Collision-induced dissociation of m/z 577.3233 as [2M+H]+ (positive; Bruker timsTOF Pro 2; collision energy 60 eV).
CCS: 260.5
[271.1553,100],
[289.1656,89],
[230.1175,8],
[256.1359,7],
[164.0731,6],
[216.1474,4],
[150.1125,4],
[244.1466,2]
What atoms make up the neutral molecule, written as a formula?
C15H20N4O2
Anyone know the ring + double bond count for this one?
8
Identify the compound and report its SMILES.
CCc1n[nH]c(NC(=O)c2cc(O)nc(C(C)C)c2)c1C
